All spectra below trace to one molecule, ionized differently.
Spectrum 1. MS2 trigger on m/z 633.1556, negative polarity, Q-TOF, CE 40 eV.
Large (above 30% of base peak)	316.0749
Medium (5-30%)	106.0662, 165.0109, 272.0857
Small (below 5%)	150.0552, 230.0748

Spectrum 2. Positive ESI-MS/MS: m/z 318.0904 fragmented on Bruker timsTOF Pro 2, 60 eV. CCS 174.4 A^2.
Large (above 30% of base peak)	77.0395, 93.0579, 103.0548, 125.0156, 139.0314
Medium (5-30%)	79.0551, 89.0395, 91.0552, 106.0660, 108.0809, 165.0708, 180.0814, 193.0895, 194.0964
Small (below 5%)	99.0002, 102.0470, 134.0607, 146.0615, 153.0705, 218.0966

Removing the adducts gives 317.0814 from 633.1556 as [2M-H]-, 317.0831 from 318.0904 as [M+H]+.
FORMULA	C17H16ClNO3
FRAGMENTS	from the [M+H]+ precursor, 139.0314 C8H8Cl+, 125.0156 C7H6Cl+, 103.0548 C8H7+, 93.0579 C6H7N+, 77.0395 C6H5+
SMILES	Cc1ccc(C(=O)O)cc1NC(=O)CCc1cccc(Cl)c1
